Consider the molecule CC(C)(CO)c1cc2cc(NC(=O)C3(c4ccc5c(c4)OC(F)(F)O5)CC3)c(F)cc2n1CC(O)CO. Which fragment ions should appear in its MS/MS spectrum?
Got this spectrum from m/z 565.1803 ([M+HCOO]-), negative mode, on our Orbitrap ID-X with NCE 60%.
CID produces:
44.9979 18 CHO2-
59.0136 36 C2H3O2-
131.0499 57 C9H7O-
198.0794 8
200.1075 8 C13H14NO-
217.0776 50
300.1261 9
329.1285 10
393.1046 20
394.1122 17
395.1199 100
415.1258 10
